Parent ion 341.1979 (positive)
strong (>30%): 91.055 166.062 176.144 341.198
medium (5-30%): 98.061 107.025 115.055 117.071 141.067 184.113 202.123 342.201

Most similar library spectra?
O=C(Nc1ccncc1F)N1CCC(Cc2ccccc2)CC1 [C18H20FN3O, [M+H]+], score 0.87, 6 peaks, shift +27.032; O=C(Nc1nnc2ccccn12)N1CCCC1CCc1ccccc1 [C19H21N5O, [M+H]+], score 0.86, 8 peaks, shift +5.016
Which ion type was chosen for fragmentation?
[M+H]+
Give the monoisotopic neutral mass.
340.1899
Suggest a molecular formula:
C19H24N4O2
Indicative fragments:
91.055 = benzyl/tropylium
Contained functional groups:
methoxy; urea; benzene ring; pyrrolidine; pyrimidine
Can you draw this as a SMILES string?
COCc1cc(NC(=O)N2CCCC2CCc2ccccc2)ncn1
Compound:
N-[6-(methoxymethyl)pyrimidin-4-yl]-2-(2-phenylethyl)pyrrolidine-1-carboxamide
Instrument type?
Bruker timsTOF Pro 2
CE:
stepped 20/40/60 eV
CCS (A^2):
182.8
